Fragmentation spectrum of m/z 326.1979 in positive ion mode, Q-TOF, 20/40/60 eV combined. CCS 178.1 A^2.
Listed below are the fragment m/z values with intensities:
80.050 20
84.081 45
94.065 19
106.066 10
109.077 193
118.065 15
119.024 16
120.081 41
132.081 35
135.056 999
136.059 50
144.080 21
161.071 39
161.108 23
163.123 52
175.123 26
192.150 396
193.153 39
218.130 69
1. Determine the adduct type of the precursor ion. [M+H]+
2. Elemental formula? C18H23N5O
3. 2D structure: Cc1cc(NC(=O)NCC2CCN(C)C2c2cccnc2)ccn1
